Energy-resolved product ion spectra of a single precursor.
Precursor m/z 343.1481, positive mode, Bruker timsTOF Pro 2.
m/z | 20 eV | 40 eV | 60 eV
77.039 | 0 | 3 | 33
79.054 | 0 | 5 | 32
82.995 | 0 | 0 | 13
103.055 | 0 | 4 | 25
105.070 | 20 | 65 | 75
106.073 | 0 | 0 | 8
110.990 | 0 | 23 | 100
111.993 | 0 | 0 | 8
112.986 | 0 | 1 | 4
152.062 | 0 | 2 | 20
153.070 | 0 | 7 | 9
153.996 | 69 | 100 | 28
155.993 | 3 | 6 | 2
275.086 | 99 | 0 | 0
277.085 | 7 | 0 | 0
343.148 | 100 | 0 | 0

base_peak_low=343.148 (C19H23N2O2S+); base_peak_high=110.990 (C5H3OS+)
Precursor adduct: [M+H]+. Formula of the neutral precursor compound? C19H22N2O2S. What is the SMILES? NC(=O)c1ccc(C(=O)N(CCc2ccccc2)C2CCCC2)s1.
